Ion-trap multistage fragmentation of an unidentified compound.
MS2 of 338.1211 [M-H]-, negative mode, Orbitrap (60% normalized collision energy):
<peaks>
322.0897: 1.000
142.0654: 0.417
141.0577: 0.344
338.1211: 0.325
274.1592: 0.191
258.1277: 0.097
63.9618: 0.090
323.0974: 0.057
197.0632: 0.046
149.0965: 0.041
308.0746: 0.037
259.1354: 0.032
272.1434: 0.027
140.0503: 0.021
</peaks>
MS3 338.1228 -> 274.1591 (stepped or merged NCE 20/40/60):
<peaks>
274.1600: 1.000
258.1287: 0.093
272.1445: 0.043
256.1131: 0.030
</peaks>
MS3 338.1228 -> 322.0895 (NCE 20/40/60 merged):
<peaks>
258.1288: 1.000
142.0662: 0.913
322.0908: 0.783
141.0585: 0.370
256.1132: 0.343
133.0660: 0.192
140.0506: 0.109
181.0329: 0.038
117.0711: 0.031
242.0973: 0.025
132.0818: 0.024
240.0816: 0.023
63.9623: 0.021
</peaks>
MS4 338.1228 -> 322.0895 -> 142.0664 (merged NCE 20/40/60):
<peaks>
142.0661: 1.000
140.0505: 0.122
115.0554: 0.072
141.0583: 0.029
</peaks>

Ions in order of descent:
C20H20NO2S- -(CH4)-> C19H16NO2S- -(C9H8O2S)-> C10H8N-
Formula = C20H21NO2S
Smiles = CC(C)(C)c1ccc(S(=O)(=O)Nc2ccc3ccccc3c2)cc1
